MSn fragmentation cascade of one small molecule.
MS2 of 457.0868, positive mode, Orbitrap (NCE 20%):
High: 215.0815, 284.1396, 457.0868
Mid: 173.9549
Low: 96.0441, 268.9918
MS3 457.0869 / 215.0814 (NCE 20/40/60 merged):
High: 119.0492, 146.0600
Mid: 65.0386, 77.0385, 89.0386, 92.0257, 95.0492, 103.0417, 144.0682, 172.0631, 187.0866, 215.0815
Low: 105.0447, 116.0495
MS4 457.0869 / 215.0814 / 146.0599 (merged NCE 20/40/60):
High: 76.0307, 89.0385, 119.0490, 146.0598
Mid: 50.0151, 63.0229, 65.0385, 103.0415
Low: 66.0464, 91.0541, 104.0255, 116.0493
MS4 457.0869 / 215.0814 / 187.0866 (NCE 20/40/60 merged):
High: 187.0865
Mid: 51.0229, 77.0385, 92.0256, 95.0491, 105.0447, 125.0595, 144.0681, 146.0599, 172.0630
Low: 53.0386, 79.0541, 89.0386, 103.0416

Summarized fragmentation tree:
C21H22BrN4O3+, minus C9H11BrN2O gives C12H11N2O2+, minus C3H3NO gives C9H8NO+
C21H22BrN4O3+, minus C9H11BrN2O gives C12H11N2O2+, minus CO gives C11H11N2O+
Ionization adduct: [M+H]+. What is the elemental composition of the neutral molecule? C21H21BrN4O3. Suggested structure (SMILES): COc1cccc(-c2cc(C(=O)N3CCC(Oc4ncccc4Br)C3)n(C)n2)c1.
